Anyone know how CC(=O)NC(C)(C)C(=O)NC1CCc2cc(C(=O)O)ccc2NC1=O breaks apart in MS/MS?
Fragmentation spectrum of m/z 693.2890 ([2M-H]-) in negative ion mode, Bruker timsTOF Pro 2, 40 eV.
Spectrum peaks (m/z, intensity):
218.0456 11 C11H8NO4-
287.1032 5 C15H15N2O4-
302.1505 4 C16H20N3O3-
346.1408 100 C17H20N3O5-
